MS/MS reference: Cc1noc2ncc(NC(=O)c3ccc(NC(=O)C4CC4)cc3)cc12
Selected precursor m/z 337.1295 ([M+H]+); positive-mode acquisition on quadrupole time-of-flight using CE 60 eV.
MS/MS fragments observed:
abundant, > 30 %: m/z 120.0448 106.0650
less abundant, 5–30 %: m/z 215.0908 198.0653 148.0541 121.0705 94.0652
